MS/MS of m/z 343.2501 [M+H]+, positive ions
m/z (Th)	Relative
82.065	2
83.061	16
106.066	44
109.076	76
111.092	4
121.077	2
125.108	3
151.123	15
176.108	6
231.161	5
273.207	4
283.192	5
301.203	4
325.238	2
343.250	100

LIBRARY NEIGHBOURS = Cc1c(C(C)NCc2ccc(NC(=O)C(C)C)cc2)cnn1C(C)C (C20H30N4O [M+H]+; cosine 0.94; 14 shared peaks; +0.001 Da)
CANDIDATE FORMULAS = C17H31FN4O2 (-0.8 ppm), C20H30N4O (+2.5 ppm), C19H35ClN2O (-2.8 ppm), C10H28F2N10O (+3.7 ppm); 13 CHNOPSFCl formulas within 10 ppm
FORMULA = C20H30N4O
FRAGMENTS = 109.076 C6H9N2+; 106.066 C7H8N+; 83.061 C4H7N2+
SMILES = CCCC(=O)Nc1ccc(CNC(C)c2cnn(C(C)C)c2C)cc1
NAME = N-{4-[({1-[5-methyl-1-(propan-2-yl)-1H-pyrazol-4-yl]ethyl}amino)methyl]phenyl}butanamide
INSTRUMENT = Bruker timsTOF Pro 2
COLLISION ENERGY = stepped 20/40/60 eV
CCS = 179.7
